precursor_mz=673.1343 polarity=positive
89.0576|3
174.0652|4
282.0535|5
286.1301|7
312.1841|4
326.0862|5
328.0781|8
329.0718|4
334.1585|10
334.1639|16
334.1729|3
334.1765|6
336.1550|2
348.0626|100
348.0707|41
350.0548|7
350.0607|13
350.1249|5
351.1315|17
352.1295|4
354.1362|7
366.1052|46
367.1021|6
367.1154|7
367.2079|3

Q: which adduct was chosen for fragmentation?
[2M+Na]+
Exact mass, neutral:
325.0730
Which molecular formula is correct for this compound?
C16H12ClN5O
Which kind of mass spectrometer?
Bruker timsTOF Pro 2
CE:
40 eV
Collision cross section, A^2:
251.4
